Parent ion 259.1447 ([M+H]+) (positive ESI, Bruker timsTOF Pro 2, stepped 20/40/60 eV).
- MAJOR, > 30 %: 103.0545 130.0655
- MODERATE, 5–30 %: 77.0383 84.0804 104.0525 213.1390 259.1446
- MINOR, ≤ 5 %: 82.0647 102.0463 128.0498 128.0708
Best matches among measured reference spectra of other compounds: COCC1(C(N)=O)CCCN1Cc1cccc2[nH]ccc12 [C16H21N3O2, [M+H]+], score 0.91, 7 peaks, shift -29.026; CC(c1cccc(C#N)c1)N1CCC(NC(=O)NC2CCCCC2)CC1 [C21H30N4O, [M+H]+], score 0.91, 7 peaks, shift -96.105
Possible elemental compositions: C10H21F3N2S (-1.3 ppm), C15H18N2O2 (+2.3 ppm), C10H18F4N2O (+7.4 ppm); 13 CHNOPSFCl formulas within 10 ppm
What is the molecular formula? C15H18N2O2
Do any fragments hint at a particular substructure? 77.0383 = phenyl
Groups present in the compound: carboxylic acid, tertiary amine, nitrile, benzene ring, pyrrolidine
Annotation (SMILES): Cc1ccc(CN2CCCC2(C)C(=O)O)cc1C#N
